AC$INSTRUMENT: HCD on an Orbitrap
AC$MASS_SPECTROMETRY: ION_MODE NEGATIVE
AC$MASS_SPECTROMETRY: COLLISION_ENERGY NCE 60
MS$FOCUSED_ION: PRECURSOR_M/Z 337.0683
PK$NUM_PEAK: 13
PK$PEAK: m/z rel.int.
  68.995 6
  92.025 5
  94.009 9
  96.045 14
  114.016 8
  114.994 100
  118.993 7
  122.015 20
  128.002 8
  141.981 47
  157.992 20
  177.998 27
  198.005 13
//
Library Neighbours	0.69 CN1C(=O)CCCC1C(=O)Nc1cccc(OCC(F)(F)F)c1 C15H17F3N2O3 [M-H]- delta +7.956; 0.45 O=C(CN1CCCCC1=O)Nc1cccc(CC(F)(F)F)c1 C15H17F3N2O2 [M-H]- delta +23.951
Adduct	[M-H]-
Candidate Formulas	C10H11ClN10O2 (+0.2 ppm), C12H14ClF3N4O2 (-0.5 ppm), C15H18N2O3S2 (-0.9 ppm), C9H17F3N2O6S (-1.1 ppm); 53 CHNOPSFCl formulas within 5 ppm
Formula	C12H14ClF3N4O2
Fragments	198.005 C5H4ClF3N3-, 177.998 C5H3ClF2N3-, 141.981 C4HClN3O-, 128.002 C4H3ClN3-, 96.045 C5H6NO-, 92.025 C4H2N3-, 68.995 CF3-
Groups	amide, lactam, pyrazole, trifluoromethyl, aryl chloride
Smiles	FC(F)(F)Cn1cc(Cl)c(NC(=O)CC2CCCC(=O)N2)n1
